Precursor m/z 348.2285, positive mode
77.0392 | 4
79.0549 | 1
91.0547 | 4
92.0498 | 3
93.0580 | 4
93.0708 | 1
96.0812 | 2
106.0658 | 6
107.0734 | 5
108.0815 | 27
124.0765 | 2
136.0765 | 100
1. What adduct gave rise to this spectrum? [M+H]+
2. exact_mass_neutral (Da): 347.2209
3. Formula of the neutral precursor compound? C19H29N3O3
4. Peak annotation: 136.0765 C8H10NO+; 108.0815 C7H10N+; 107.0734 C7H9N+; 106.0658 C7H8N+; 93.0580 C6H7N+; 91.0547 C7H7+; 77.0392 C6H5+
5. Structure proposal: C1CC2(C1)C(OCC)CC2N(C)C(=O)NCc1ccc(C)n(C)c1=O
6. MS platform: Bruker timsTOF Pro 2
7. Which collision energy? 60 eV
8. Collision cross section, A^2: 183.2
